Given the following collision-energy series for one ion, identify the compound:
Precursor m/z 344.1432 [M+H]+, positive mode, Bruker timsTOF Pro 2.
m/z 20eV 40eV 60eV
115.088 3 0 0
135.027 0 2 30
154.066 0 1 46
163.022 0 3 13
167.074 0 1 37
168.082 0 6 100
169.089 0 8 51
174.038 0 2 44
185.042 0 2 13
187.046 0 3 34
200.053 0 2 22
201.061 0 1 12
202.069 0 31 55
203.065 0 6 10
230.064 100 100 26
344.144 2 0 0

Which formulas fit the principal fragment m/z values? 230.064 C13H12NOS+; 203.065 C11H11N2S+; 202.069 C12H12NS+; 201.061 C12H11NS+; 200.053 C12H10NS+; 187.046 C11H9NS+; 185.042 C12H9S+; 174.038 C10H8NS+
Predicted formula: C18H21N3O2S
Give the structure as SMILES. C1CN(C(=O)c2c(-n3cccc3)sc3c2CCCC3)CCC(=O)N1
